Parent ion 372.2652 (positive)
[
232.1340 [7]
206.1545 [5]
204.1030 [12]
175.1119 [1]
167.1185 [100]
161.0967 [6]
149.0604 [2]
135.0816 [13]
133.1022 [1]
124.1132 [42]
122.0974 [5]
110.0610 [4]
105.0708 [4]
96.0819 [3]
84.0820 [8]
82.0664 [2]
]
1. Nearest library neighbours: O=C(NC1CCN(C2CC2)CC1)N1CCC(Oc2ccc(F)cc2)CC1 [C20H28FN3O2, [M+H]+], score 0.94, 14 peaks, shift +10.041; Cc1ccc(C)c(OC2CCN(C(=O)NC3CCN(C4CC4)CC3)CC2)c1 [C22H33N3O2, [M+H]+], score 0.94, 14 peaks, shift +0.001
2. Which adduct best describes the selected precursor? [M+H]+
3. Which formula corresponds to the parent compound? C22H33N3O2
4. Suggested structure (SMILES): Cc1ccc(OC2CCN(C(=O)NC3CCN(C4CC4)CC3)CC2)cc1C
5. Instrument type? Bruker timsTOF Pro 2
6. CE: 40 eV
7. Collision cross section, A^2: 203.4
